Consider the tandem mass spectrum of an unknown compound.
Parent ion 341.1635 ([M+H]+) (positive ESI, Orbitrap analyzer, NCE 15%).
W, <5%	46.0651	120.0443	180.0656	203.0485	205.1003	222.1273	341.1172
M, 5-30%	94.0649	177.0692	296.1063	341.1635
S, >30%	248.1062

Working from [M+H]+: M = 341.1635 - 1.0073 = 340.1562 Da.
Of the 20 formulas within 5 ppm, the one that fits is C15H24N4O3S (-2.0 ppm, RDBE 6).
Fragment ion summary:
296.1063 C13H18N3O3S+, loss of dimethylamine or ethylamine (C2H7N)
248.1062 C9H18N3O3S+, loss of C6H7N
177.0692 C6H13N2O2S+, loss of C9H12N2O
94.0649 C6H8N+, loss of C9H17N3O3S
46.0651 C2H8N+, loss of C13H17N3O3S
Bond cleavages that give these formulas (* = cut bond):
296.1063 *S(=O)(=O)N1CCC(CNC(=O)Nc2ccccc2)CC1
248.1062 *C(=O)NCC1CCN(S(=O)(=O)N(C)C)CC1
94.0649 *Nc1ccccc1
ID: c1ccccc1NC(=O)NCC1CCN(S(=O)(=O)N(C)C)CC1  FORMULA: C15H24N4O3S
